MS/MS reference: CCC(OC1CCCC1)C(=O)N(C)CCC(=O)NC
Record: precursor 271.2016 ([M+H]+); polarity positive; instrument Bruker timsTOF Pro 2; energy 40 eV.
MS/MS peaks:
strong (>30%): 74.061 86.060 117.103
medium (5-30%): 69.035 69.070 84.081 109.103 130.086
weak (<5%): 68.052 72.045 88.040 112.077 119.051 130.053 154.084
CCS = 164.2
